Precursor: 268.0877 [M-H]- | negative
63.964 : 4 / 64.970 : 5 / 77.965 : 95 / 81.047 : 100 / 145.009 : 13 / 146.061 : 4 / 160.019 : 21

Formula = C10H15N5O2S
Precursor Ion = C10H14N5O2S-
Smiles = CC(NS(=O)(=O)c1cnn(C)c1)c1cnn(C)c1
Instrument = Bruker timsTOF Pro 2
Collision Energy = 40 eV
Ccs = 162.0
